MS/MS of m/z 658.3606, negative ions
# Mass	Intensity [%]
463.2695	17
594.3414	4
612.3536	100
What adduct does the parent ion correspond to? [M+HCOO]-
Formula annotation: C36H47N5O4
Best-matching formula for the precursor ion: C37H48N5O6-
Assign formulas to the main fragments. 612.3536 C36H46N5O4-, 463.2695 C27H35N4O3-
Characteristic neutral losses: CH2O2 (formic acid from the adduct) to 612.3536
Likely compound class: Organic acids and derivatives > Carboxylic acids and derivatives > Amino acids, peptides, and analogues
What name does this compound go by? indinavir
Candidate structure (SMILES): N(C(=O)C(Cc1ccccc1)CC(O)CN1CCN(Cc2cccnc2)CC1C(=O)NC(C)(C)C)C1c2ccccc2CC1O
Which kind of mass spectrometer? Orbitrap ID-X
CE: NCE 20
